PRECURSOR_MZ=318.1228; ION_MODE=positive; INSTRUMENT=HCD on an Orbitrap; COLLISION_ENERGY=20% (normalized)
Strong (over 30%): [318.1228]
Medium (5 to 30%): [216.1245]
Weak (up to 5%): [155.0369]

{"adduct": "[M+H]+", "neutral_mass": "317.1156", "precursor_ion": "C14H17ClN7+", "fragments": "216.1245 C11H14N5+, 155.0369 C7H8ClN2+", "formula": "C14H16ClN7", "rdbe": "10", "groups": "pyrazole; pyrimidine; aryl chloride", "smiles": "Cc1nc(N2CC(Cn3cc(Cl)cn3)C2)c2cnn(C)c2n1"}
